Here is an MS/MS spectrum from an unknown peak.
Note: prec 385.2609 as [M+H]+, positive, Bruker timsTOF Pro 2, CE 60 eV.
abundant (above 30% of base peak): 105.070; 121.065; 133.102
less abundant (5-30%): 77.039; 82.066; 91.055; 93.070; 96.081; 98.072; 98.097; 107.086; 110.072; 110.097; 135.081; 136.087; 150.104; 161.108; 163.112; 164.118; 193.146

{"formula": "C22H32N4O2", "smiles": "C(Oc1ccc(C(C)C)c(C)c1)C(=O)N1CCCC(Cn2nc(C)nc2C)C1"}
